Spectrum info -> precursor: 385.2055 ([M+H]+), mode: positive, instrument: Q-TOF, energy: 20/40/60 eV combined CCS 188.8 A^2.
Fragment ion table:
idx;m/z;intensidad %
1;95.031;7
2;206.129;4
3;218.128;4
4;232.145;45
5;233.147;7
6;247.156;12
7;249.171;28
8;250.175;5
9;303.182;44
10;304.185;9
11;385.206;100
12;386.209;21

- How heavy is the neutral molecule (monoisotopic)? 384.1973
- Annotated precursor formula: C18H27F2N4O3+
- Formula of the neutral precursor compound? C18H26F2N4O3
- RDBE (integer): 7
- Annotated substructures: amide; aniline nitrogen; piperidine; morpholine; pyrimidine
- What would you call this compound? 3-(2,2-difluoroethoxy)-1-{4-[4-(morpholin-4-yl)pyrimidin-2-yl]piperidin-1-yl}propan-1-one
- SMILES: O=C(CCOCC(F)F)N1CCC(c2nccc(N3CCOCC3)n2)CC1
